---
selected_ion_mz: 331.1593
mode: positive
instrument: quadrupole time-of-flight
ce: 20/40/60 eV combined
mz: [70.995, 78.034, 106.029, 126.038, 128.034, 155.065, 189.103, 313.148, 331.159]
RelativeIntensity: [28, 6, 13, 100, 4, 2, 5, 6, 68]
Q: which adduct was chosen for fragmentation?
[M+H]+
MolecularFormula:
C17H22N4OS
Enter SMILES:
c1(CC)nc(CNC2CCN(C(=O)c3ccncc3)CC2)cs1
